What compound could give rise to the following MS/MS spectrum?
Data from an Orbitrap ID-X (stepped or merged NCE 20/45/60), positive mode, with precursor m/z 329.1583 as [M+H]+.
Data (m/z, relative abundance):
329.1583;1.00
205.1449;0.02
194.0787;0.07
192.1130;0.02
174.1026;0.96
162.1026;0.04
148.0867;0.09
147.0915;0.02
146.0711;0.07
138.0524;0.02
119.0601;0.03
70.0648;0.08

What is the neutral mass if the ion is [M+H]+? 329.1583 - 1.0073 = 328.1510 Da.
Mass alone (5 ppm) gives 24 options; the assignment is C15H19F3N4O, error -0.2 ppm, RDBE 7.
Proposed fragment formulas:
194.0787 C8H11F3NO+, loss of C7H9N3
174.1026 C10H12N3+, loss of C5H8F3NO
162.1026 C9H12N3+, loss of C6H8F3NO
148.0867 C8H10N3+, loss of C7H10F3NO
146.0711 C8H8N3+, loss of C7H12F3NO
70.0648 C4H8N+, loss of C11H12F3N3O
Product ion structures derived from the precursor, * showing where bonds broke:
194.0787 *CC(C*)N(C)C(=O)CCC(F)(F)F
174.1026 *C1CN(c2cc3c(nn2)CCC3)C1
162.1026 *CN(C*)c1cc2c(nn1)CCC2
Hence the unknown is CN(C(=O)CCC(F)(F)F)C1CN(c2cc3c(nn2)CCC3)C1, corresponding to C15H19F3N4O.
